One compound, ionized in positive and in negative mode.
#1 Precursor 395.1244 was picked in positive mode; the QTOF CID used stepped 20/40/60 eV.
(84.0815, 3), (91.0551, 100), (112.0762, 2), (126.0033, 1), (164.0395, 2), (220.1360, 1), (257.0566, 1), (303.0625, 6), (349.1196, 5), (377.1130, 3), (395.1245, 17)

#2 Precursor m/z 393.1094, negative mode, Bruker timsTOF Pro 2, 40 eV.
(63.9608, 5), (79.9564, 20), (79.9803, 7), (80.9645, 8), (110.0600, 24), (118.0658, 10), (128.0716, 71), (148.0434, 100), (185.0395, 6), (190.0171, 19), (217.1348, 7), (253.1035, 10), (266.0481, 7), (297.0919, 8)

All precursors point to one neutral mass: 394.1171 from 395.1244 as [M+H]+, 394.1167 from 393.1094 as [M-H]-.
Formula: C16H21F3N2O4S. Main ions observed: from the [M+H]+ precursor, 349.1196 C15H20F3N2O2S+; 303.0625 C9H14F3N2O4S+. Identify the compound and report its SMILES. c1ccccc1CN(CCC(F)(F)F)S(=O)(=O)N1CCC(C(=O)O)CC1.
